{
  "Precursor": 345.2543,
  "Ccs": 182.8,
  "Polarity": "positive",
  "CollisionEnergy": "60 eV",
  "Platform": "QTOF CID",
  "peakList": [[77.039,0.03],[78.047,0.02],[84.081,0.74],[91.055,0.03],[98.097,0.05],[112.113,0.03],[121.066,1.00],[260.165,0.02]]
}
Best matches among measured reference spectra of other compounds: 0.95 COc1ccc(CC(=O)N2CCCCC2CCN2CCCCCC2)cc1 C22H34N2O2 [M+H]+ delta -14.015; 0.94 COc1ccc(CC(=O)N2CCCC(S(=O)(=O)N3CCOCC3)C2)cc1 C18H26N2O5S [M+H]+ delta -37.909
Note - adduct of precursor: [M+H]+
What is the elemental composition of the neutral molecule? C21H32N2O2
Peak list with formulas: 121.066 C8H9O+; 112.113 C7H14N+; 98.097 C6H12N+; 84.081 C5H10N+; 77.039 C6H5+
Please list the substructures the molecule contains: amide; methoxy; tertiary amine; benzene ring; piperidine
Suggested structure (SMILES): COc1ccc(CC(=O)N2CCCCC2CCN2CCCCC2)cc1
